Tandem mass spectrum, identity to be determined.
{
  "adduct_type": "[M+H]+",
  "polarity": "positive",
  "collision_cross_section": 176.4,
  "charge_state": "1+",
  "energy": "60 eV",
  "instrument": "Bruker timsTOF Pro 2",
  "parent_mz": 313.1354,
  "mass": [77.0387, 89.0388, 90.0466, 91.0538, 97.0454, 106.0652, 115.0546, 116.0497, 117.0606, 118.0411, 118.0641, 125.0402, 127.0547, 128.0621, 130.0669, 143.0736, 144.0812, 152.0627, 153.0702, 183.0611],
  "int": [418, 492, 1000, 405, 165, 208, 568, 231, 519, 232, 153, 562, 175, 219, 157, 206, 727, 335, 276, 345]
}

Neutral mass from [M+H]+: 313.1354 - 1.0073 = 312.1281 Da.
My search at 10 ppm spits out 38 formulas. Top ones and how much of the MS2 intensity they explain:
C11H17FN8S +0.1 ppm, 98%
C18H17FN2O2 +2.3 ppm, 98%
C18H20N2OS -4.8 ppm, 96%
C11H14F2N8O +7.2 ppm, 98%
Product-ion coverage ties C18H17FN2O2 with C11H17FN8S; formula assigned as C18H17FN2O2 (+2.3 ppm, RDBE 11).
Going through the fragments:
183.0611 C13H8F+, loss of C5H10N2O2
153.0702 C12H9+, loss of C6H9FN2O2
144.0812 C10H10N+, loss of C8H8FNO2
125.0402 C7H6FO+, loss of C11H12N2O
90.0466 C7H6+, loss of C11H12FN2O2
89.0388 C7H5+, loss of C11H13FN2O2
77.0387 C6H5+, loss of C12H13FN2O2; phenyl
Record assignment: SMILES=CC(C#N)CNC(=O)c1cccc(COc2cccc(F)c2)c1; formula=C18H17FN2O2
